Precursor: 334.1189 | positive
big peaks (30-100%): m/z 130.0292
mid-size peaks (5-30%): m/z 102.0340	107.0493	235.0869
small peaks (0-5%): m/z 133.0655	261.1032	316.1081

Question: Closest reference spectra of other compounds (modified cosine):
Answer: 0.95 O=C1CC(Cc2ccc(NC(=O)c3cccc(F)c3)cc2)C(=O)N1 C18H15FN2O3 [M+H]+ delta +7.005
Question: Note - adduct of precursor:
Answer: [M+H]+
Question: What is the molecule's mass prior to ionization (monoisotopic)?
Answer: 333.1113
Question: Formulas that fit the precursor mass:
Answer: C19H15N3O3 (+0.8 ppm), C12H15N9OS (-1.2 ppm), C16H16FN3O4 (-2.6 ppm), C11H19N5O5S (+2.8 ppm), C9H22ClFN5O3P (-5.0 ppm); 69 CHNOPSFCl formulas within 10 ppm
Question: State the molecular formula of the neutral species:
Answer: C19H15N3O3
Question: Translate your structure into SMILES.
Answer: N#Cc1ccc(C(=O)Nc2ccc(CC3CC(=O)NC3=O)cc2)cc1
Question: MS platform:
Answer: Bruker timsTOF Pro 2
Question: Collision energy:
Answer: 40 eV
Question: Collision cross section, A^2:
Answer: 181.1
